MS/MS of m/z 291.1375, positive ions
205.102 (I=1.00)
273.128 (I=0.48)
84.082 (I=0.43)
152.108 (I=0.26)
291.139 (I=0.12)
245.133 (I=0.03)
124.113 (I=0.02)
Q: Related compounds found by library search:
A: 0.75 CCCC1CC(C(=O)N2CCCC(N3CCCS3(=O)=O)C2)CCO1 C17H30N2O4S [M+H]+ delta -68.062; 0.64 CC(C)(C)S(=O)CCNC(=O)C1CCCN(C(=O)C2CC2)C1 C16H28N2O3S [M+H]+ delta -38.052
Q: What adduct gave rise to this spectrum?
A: [M+H]+
Q: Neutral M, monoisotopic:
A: 290.1300
Q: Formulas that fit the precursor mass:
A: C10H16F2N6O2 (-0.2 ppm), C12H22N2O4S (+0.7 ppm), C12H20ClFN4O (-2.6 ppm), C15H21F3S (-4.8 ppm), C8H18N8O2S (+9.9 ppm); 29 CHNOPSFCl formulas within 10 ppm
Q: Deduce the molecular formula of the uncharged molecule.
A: C12H22N2O4S
Q: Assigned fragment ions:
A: 273.128 C12H21N2O3S+; 205.102 C8H17N2O2S+; 84.082 C5H10N+
Q: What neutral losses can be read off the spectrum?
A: H2O (water) to 273.128
Q: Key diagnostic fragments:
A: 84.082 = tetrahydropyridinium (piperidine type)
Q: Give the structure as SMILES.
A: CC(C)(O)C(=O)N1CCCC(N2CCCS2(=O)=O)C1
Q: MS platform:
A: Bruker timsTOF Pro 2
Q: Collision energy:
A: 20/40/60 eV combined
Q: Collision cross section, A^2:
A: 158.9
